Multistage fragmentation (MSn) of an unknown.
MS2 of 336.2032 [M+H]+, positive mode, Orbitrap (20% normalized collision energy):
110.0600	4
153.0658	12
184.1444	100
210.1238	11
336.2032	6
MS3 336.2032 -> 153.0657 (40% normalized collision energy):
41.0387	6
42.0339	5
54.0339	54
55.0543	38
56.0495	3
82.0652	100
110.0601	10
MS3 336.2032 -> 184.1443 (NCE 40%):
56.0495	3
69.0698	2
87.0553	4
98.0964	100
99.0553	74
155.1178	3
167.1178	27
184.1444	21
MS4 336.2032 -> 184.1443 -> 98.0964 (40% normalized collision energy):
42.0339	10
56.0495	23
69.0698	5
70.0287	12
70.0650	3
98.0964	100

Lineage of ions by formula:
C16H26N5O3+ -(C9H17N3O)-> C7H9N2O2+
C16H26N5O3+ -(C7H8N2O2)-> C9H18N3O+ -(C3H6N2O)-> C6H12N+
Neutral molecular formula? C16H25N5O3. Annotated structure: C(NC(=O)N1CCC(CN2CCNC2=O)CC1)c1coc(CC)n1.
